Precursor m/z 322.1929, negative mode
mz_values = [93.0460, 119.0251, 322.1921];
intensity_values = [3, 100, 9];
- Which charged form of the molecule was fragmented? [M-H]-
- Top-ranked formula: C20H25N3O
- Proper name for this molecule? 4-[2-(4-methylphenyl)ethyl]-N-(pyridin-3-yl)piperidine-1-carboxamide
- What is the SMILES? Cc1ccc(CCC2CCN(C(=O)Nc3cccnc3)CC2)cc1
- Which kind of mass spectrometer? Bruker timsTOF Pro 2
- Energy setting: 40 eV
- Collision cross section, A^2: 194.5
